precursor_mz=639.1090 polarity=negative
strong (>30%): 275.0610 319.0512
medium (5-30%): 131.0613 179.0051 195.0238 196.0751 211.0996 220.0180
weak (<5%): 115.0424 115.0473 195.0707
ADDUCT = [2M-H]-
FORMULA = C13H12N4O4S
FRAGMENTS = 275.0610 C12H11N4O2S-, 115.0424 C8H5N-
RDBE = 10
SMILES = Cc1cccc(S(=O)(=O)Nc2cc(C(=O)O)n(C)n2)c1C#N
INSTRUMENT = Bruker timsTOF Pro 2
COLLISION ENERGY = stepped 20/40/60 eV
CCS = 227.9
